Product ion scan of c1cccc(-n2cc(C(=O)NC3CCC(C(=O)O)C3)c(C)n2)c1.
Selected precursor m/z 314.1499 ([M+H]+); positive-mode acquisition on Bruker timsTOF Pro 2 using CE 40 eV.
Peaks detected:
+++, > 30 %	185.072 [C11H9N2O+]
++, 5–30 %	144.045, 159.092 [C10H11N2+]
+, ≤ 5 %	109.040 [C5H5N2O+], 116.050, 314.150 [C17H20N3O3+]
